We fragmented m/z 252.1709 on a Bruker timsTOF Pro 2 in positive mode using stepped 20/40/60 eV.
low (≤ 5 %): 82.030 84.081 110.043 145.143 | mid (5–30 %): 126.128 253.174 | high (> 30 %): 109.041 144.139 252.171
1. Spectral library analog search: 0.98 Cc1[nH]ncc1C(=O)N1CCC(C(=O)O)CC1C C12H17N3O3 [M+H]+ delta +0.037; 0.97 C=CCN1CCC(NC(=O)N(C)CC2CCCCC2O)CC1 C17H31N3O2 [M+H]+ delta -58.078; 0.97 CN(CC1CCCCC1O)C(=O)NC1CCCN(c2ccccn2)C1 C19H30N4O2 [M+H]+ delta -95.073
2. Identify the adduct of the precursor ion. [M+H]+
3. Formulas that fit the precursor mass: C13H21N3O2 (+1.0 ppm), C8H22ClN7 (+4.4 ppm), C12H26ClNO2 (-6.3 ppm); 5 CHNOPSFCl formulas within 10 ppm
4. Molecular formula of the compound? C13H21N3O2
5. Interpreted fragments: 144.139 C8H18NO+; 126.128 C8H16N+; 109.041 C5H5N2O+
6. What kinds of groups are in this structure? amide, alcohol, pyrrolidine, pyrazole
7. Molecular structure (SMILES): Cc1[nH]ncc1C(=O)N1CCC(CO)(C(C)C)C1
